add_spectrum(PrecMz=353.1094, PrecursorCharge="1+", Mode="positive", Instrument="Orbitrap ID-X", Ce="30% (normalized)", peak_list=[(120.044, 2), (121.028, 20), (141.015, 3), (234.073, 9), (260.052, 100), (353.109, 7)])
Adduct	[M+H]+
Formula	C20H14F2N2O2
Smiles	O=C(Nc1ccccc1)c1ccc(NC(=O)c2cc(F)ccc2F)cc1
